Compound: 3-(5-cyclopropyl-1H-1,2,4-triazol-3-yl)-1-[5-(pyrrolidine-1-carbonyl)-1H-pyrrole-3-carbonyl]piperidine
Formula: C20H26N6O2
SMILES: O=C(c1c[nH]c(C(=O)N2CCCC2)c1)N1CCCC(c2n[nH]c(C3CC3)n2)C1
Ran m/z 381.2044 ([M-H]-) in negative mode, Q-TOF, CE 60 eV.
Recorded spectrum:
**S [30-100%]** 122.0720 [C6H8N3-], 191.1306 [C10H15N4-]
**M [5-30%]** 121.0642, 134.0720 [C7H8N3-], 135.0197 [C6H3N2O2-], 189.1141 [C10H13N4-]
**W [0-5%]** 91.0308 [C5H3N2-], 147.0801
Collision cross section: 207.5
